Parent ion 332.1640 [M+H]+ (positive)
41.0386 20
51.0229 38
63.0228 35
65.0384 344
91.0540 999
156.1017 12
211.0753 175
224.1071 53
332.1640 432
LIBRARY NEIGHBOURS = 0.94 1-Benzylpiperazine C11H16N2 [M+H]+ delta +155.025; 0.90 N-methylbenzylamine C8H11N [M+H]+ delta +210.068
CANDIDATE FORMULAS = C12H27F2N3OS2 (+1.1 ppm), C22H21NO2 (-1.5 ppm), C14H23ClFN5O (-2.4 ppm); 21 CHNOPSFCl formulas within 5 ppm
FORMULA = C22H21NO2
DIAGNOSTIC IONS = 91.0540 = benzyl/tropylium
GROUPS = amide; benzene ring
SMILES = CN(Cc1ccccc1)C(=O)c1ccc(OCc2ccccc2)cc1
INSTRUMENT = Orbitrap ID-X, MSn scans merged into one pseudo-MS2
COLLISION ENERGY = NCE 20/30/40/60 merged
